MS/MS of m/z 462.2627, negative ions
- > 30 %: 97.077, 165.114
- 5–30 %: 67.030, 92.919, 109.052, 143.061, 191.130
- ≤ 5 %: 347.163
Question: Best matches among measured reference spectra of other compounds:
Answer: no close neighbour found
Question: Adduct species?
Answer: [M-H]-
Question: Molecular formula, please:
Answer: C25H33N7O2
Question: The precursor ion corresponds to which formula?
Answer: C25H32N7O2-
Question: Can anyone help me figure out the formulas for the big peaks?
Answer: 347.163 C19H19N6O-; 191.130 C10H15N4-; 165.114 C8H13N4-; 143.061 C9H7N2-; 67.030 C3H3N2-
Question: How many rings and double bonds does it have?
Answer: 13
Question: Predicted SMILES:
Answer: CCCCNc1ncc(C(=O)NCc2ccc(-n3ccnc3)cc2)c(NC2CCC(O)CC2)n1
Question: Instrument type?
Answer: Orbitrap ID-X
Question: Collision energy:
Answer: NCE 60%
